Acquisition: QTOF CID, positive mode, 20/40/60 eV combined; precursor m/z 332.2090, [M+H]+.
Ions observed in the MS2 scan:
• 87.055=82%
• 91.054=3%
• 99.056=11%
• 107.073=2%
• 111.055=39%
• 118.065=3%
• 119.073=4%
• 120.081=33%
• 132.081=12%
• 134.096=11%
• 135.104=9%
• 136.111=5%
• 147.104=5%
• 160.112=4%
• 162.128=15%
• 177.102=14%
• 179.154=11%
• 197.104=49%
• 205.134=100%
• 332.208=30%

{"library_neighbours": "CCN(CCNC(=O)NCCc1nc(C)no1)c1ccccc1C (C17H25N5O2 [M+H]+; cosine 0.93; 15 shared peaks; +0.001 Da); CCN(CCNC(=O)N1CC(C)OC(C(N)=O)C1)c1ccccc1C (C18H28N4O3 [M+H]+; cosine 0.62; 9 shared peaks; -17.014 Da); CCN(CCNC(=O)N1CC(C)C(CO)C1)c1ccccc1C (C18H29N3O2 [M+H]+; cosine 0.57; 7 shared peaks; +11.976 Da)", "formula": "C17H25N5O2", "fragments": "205.134 C12H17N2O+; 197.104 C8H13N4O2+; 120.081 C8H10N+; 111.055 C5H7N2O+; 87.055 C3H7N2O+", "smiles": "CCN(CCNC(=O)NCCc1nc(C)no1)c1cccc(C)c1"}
